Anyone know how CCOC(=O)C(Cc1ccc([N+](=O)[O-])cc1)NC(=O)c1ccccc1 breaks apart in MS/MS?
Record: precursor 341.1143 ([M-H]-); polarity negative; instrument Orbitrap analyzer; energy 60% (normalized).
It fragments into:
45.9930:24[NO2-] 136.0400:100[C7H6NO2-]
